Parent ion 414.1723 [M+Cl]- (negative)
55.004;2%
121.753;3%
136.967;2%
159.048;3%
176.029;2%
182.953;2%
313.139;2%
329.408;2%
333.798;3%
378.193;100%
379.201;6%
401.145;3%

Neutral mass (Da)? 379.2027. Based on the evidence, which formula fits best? C20H30ClN3O2. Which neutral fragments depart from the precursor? Cl (a chlorine radical) to 379.201, ClH (hydrogen chloride) to 378.193. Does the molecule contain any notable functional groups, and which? amide, tertiary amine, benzene ring, piperidine, aryl chloride. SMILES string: CC(NC(=O)C(C)(C)C)C(=O)NC1CCN(Cc2ccc(Cl)cc2)CC1. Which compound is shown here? N-[1-({1-[(4-chlorophenyl)methyl]piperidin-4-yl}carbamoyl)ethyl]-2,2-dimethylpropanamide. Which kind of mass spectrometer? Bruker timsTOF Pro 2. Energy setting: 40 eV. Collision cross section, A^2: 206.4.
